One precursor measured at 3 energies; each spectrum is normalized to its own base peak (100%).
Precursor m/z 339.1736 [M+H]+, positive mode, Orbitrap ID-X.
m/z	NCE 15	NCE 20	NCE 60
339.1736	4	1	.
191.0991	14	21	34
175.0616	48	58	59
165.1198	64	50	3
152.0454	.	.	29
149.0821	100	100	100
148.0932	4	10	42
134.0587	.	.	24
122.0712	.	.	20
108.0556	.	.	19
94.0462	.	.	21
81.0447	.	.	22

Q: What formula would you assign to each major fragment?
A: 191.0991 C8H13F2N2O+, 175.0616 C8H7N4O+, 165.1198 C7H15F2N2+, 149.0821 C7H9N4+, 148.0932 C7H12F2N+, 134.0587 C6H6N4+, 122.0712 C6H8N3+, 94.0462 C3H6F2N+
Q: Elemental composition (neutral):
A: C15H20F2N6O
Q: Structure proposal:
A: Cc1cc2nccc(NC(=O)NC3CCN(CC(F)F)CC3)n2n1
Q: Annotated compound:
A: 1-[1-(2,2-difluoroethyl)piperidin-4-yl]-3-{2-methylpyrazolo[1,5-a]pyrimidin-7-yl}urea
